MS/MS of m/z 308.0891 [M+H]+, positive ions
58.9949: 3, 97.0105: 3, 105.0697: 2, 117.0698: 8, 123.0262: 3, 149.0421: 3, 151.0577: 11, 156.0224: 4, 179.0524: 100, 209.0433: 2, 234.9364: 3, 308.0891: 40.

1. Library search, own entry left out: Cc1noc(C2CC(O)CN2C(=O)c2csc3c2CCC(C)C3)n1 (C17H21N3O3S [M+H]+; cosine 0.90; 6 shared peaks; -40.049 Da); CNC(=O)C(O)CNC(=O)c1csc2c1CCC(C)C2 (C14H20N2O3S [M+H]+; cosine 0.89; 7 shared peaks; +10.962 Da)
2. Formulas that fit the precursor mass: C7H14F4N5O2P (-1.0 ppm), C14H17N3OS2 (+1.7 ppm), C13H13N3O6 (+4.5 ppm); 30 CHNOPSFCl formulas within 5 ppm
3. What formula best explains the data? C14H17N3OS2
4. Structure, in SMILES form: CCc1nnc(NC(=O)c2csc3c2CCC(C)C3)s1
5. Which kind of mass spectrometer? Orbitrap ID-X
6. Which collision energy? merged NCE 20/30/60
